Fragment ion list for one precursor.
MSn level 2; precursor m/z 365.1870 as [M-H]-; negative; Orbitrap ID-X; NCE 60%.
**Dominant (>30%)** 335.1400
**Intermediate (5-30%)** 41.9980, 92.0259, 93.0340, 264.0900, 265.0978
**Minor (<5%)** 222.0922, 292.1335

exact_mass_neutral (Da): 366.1943
Looking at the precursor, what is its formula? C22H25N2O3-
Major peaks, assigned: 335.1400 C20H19N2O3-, 265.0978 C16H13N2O2-, 93.0340 C6H5O-
Assignment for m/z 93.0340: C6H5O-
Going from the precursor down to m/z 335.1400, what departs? C2H6
Telltale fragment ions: 41.9980 = cyanate
Anyone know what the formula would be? C22H26N2O3
How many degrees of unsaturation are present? 11
Which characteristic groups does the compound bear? amide; benzene ring
Inferred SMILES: N1(C(=O)C(C)C)CCCc2ccc(NC(=O)c3ccc(OCC)cc3)cc21
